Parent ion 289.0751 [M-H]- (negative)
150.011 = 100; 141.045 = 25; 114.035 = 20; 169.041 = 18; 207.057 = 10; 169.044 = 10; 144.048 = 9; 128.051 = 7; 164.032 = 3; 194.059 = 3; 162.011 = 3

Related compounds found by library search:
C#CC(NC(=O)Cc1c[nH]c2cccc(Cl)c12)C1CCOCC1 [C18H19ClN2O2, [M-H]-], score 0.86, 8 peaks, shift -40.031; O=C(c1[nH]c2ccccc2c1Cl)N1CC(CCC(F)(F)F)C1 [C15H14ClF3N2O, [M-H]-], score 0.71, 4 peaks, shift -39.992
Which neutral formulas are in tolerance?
C7H17Cl2FN6O (-0.4 ppm), C15H15ClN2O2 (+0.6 ppm), C13H14N4O2S (-4.7 ppm), C13H14ClF3N2 (+9.0 ppm); 52 CHNOPSFCl formulas within 10 ppm
What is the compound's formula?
C15H15ClN2O2
Fragmentation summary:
207.057 C13H7N2O-, 169.041 C10H5N2O-, 150.011 C8H5ClN-, 128.051 C9H6N-, 114.035 C8H4N-
Structure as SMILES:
C#CC(COC)NC(=O)Cc1c[nH]c2cccc(Cl)c12
Assigned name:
2-(4-chloro-1H-indol-3-yl)-N-(1-methoxybut-3-yn-2-yl)acetamide
MS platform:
Bruker timsTOF Pro 2
Which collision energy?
60 eV
CCS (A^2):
162.9
